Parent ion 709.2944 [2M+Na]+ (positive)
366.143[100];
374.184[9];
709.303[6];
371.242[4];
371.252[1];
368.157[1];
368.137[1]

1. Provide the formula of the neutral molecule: C18H21N3O4
2. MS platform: Bruker timsTOF Pro 2
3. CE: stepped 20/40/60 eV
4. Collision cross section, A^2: 266.4
